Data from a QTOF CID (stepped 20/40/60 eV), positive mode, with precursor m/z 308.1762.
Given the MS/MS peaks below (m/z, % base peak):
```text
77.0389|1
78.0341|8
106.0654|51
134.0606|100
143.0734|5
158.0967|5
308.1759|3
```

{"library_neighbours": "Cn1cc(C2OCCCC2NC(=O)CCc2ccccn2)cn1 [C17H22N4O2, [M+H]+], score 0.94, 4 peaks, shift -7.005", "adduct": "[M+H]+", "candidate_formulas": "C19H21N3O (+1.5 ppm), C16H22FN3O2 (-2.2 ppm), C13H23F2N3O3 (-5.9 ppm), C12H18FN9 (+6.5 ppm), C12H26N3O4P (+9.2 ppm); 17 CHNOPSFCl formulas within 10 ppm", "formula": "C19H21N3O", "fragments": "158.0967 C11H12N+; 143.0734 C10H9N+; 134.0606 C8H8NO+; 106.0654 C7H8N+; 78.0341 C5H4N+", "smiles": "n1ccccc1CCC(=O)NCCc1c[nH]c2c(C)cccc12"}
